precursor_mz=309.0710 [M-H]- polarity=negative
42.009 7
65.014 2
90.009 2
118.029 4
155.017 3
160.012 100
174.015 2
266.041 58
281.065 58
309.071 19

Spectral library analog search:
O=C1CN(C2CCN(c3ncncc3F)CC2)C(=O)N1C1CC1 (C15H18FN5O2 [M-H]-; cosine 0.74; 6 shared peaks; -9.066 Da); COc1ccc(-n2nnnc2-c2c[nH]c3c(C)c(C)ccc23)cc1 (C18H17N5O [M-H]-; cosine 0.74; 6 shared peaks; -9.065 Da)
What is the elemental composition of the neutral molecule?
C12H9F3N6O
What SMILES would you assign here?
n1nnc(-c2cn[nH]c2C(F)(F)F)n1-c1ccc(OC)cc1
MS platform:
Orbitrap ID-X
Collision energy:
merged NCE 20/30/60
